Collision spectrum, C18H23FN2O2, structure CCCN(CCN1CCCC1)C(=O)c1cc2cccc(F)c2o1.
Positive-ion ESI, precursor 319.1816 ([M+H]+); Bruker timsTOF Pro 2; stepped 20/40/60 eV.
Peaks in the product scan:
319.1822 <22.2> [C18H24FN2O2+] 248.1092 <100.0> [C14H15FNO2+] 206.0624 <44.7> [C11H9FNO2+] 163.0198 <68.8> [C9H4FO2+] 107.0301 <13.0> [C7H4F+]
